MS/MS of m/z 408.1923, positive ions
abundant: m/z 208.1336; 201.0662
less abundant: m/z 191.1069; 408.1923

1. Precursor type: [M+H]+
2. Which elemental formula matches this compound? C23H25N3O4
3. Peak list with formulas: 208.1336 C12H18NO2+; 201.0662 C11H9N2O2+; 191.1069 C12H15O2+
4. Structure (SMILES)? C(CC(=O)N1CCCC1c1ccc(OC)c(OC)c1)c1nc(=O)c2ccccc2[nH]1
5. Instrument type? Orbitrap ID-X
6. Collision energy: 20% (normalized)
